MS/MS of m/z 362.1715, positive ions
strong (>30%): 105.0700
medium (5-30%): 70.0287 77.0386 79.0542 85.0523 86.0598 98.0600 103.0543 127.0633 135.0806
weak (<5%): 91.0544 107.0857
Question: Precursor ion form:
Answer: [M+H]+
Question: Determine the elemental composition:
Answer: C18H23N3O5
Question: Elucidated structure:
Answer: COCc1nc(C2COCCN2C(=O)COc2c(C)cccc2C)no1
Question: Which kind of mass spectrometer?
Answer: Bruker timsTOF Pro 2
Question: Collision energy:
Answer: 60 eV
Question: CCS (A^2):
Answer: 187.8
